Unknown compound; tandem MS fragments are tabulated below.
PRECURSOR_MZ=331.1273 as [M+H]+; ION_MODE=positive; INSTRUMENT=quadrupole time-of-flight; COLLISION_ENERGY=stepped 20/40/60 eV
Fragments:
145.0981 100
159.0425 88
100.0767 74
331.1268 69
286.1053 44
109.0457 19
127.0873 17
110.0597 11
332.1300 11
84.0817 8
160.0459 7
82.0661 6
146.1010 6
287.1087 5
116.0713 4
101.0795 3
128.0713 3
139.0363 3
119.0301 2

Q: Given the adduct [M+H]+, what is the neutral mass? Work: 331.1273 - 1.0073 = 330.1200 Da.
Formula: C15H17F3N2O3, +2.7 ppm, RDBE 7 (one of 66 candidates at 10 ppm).
What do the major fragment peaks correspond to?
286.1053 C14H15F3NO2+, loss of formamide (or NH3 + CO) (CH3NO)
159.0425 C8H6F3+, loss of C7H12N2O3
145.0981 C6H13N2O2+, loss of C9H5F3O
127.0873 C6H11N2O+, loss of C9H7F3O2
116.0713 C5H10NO2+, loss of C10H8F3NO
110.0597 C6H8NO+, loss of C9H10F3NO2
100.0767 C5H10NO+, loss of C10H8F3NO2
84.0817 C5H10N+, loss of C10H8F3NO3; tetrahydropyridinium (piperidine type)
82.0661 C5H8N+, loss of C10H10F3NO3
Final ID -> NC(=O)C1(O)CCCN(C(=O)Cc2ccc(C(F)(F)F)cc2)C1 | C15H17F3N2O3
Configuration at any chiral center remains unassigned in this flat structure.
